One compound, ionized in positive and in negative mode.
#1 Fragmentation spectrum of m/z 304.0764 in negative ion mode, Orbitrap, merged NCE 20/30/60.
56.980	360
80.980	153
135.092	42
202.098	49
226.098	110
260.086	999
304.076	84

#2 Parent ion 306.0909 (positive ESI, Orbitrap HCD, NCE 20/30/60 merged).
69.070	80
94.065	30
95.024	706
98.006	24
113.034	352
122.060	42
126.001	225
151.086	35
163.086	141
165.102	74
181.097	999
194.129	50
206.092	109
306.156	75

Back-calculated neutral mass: 305.0837 from 304.0764 as [M-H]-, 305.0836 from 306.0909 as [M+H]+.
Question: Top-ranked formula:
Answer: C14H15N3O3S
Question: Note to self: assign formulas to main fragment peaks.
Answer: from the [M+H]+ precursor, 165.102 C9H13N2O+; 163.086 C9H11N2O+; 126.001 C5H4NOS+; 95.024 C4H3N2O+; 69.070 C5H9+
Question: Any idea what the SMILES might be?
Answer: O=C(O)c1csc(NC(=O)c2ccn(C3CCCC3)n2)c1
